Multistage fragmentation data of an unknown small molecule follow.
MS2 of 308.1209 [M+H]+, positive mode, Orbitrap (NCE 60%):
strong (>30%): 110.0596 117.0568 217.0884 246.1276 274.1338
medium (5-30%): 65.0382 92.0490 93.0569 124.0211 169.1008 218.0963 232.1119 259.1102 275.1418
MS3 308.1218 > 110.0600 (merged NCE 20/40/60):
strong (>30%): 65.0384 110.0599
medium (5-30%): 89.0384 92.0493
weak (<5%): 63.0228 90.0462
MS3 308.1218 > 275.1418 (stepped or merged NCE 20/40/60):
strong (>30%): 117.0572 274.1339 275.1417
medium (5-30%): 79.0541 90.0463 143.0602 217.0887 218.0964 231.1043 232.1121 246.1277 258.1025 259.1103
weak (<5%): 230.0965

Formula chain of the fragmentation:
C18H18N3S+ -(HS)-> C18H17N3+
Q: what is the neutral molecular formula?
C18H17N3S
Proposed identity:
3-(4-ethylphenyl)-6-(pyridin-2-ylmethylsulfanyl)pyridazine
Annotation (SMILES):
CCc1ccc(-c2ccc(SCc3ccccn3)nn2)cc1
